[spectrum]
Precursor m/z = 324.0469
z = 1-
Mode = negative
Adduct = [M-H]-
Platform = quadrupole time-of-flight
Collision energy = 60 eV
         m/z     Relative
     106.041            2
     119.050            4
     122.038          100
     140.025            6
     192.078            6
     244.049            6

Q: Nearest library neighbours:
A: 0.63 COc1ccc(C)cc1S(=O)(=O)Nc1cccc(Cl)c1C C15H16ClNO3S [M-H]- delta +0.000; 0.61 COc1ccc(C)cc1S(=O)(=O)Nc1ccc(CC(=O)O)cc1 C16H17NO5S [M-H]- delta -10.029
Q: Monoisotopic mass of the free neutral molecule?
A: 325.0539
Q: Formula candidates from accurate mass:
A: C15H16ClNO3S (+0.7 ppm), C10H17Cl2N5OS (+3.4 ppm), C11H14F2NO6P (+4.6 ppm), C11H20NO4PS2 (-9.1 ppm); 84 CHNOPSFCl formulas within 10 ppm
Q: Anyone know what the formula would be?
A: C15H16ClNO3S
Q: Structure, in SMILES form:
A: COc1ccc(C)cc1S(=O)(=O)Nc1cc(Cl)ccc1C
